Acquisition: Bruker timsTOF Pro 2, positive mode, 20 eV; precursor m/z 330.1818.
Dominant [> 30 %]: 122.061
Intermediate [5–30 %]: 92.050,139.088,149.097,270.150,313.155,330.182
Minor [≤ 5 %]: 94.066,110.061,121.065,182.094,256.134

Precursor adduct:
[M+H]+
Formula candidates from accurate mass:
C11H23N9OS (-0.3 ppm), C18H23N3O3 (+1.8 ppm), C17H28ClNO3 (-3.8 ppm), C14H27F3NO2P (+4.2 ppm), C11H28FN5OS2 (+7.9 ppm); 36 CHNOPSFCl formulas within 10 ppm
Best-fit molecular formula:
C18H23N3O3
Total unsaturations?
9
What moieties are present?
methoxy, urea, benzene ring, pyridine
SMILES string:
CCOc1cccc(C(C)NC(=O)NCc2cccnc2OC)c1
